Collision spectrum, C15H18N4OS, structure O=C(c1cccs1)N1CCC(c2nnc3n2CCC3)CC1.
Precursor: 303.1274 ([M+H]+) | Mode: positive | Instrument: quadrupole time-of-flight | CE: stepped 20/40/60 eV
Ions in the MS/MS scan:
INTENSE [30-100%]: 110.990 [C5H3OS+], 303.128 [C15H19N4OS+]
MODERATE [5-30%]: 82.995 [C4H3S+], 219.124 [C11H15N4O+]
FAINT [0-5%]: 110.071 [C5H8N3+], 176.119 [C10H14N3+]
